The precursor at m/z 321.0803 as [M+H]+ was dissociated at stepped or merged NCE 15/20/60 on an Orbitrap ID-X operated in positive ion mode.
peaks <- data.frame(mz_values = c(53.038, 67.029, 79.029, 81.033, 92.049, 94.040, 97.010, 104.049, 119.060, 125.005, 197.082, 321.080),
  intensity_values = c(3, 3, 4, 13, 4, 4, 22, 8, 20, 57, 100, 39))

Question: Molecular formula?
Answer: C17H12N4OS
Question: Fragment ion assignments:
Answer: 197.082 C11H9N4+; 125.005 C6H5OS+; 97.010 C5H5S+
Question: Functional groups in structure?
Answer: phenol; benzene ring
Question: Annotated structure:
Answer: Oc1ccc(Sc2ccc3nnc(-c4ccccc4)n3n2)cc1
